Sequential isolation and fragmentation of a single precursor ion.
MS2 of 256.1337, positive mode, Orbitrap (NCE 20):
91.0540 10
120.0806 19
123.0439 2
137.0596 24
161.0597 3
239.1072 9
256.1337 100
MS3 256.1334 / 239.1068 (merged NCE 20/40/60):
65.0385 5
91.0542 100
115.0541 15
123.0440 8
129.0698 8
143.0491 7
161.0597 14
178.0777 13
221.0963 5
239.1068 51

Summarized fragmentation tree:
C16H18NO2+, minus H3N gives C16H15O2+
adduct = [M+H]+
formula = C16H17NO2
class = Organoheterocyclic compounds / Benzazepines
smiles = Oc1cc2c(cc1O)C(c1ccccc1)CNCC2
